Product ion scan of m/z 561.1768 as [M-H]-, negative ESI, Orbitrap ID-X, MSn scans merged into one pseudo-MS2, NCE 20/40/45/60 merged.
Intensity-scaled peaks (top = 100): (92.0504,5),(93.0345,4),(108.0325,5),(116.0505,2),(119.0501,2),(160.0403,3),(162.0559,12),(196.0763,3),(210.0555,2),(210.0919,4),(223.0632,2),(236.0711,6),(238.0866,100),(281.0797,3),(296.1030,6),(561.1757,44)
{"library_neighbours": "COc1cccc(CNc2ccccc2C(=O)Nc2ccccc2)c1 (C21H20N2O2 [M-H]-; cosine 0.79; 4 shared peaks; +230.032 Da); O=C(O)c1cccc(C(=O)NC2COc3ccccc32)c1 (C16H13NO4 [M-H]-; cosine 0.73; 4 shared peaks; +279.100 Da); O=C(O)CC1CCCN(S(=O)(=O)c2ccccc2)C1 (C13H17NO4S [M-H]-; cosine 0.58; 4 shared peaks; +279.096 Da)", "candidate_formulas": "C21H40Cl2F3O7P (0.0 ppm), C32H26N4O6 (-2.1 ppm), C30H26ClF3N6 (-3.3 ppm); 323 CHNOPSFCl formulas within 5 ppm", "formula": "C32H26N4O6", "precursor_ion": "C32H25N4O6-", "fragments": "238.0866 C15H12NO2-, 236.0711 C15H10NO2-, 162.0559 C9H8NO2-", "smiles": "COc1cc2nccc(Oc3ccc(NC(=O)c4cc5c(n(-c6ccccc6)c4=O)CCCC5=O)nc3)c2cc1OC"}
